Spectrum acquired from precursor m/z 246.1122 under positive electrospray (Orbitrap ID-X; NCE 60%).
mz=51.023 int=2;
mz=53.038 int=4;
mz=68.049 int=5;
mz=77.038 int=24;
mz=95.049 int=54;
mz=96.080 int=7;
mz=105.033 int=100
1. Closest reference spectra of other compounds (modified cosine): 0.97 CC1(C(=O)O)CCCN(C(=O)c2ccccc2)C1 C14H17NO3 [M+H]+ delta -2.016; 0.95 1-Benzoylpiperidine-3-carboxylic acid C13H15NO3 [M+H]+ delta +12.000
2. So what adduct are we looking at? [M+H]+
3. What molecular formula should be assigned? C14H15NO3
4. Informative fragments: 105.033 = benzoyl, 77.038 = phenyl
5. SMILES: C1CC2CC1C(C(=O)O)N2C(=O)c1ccccc1
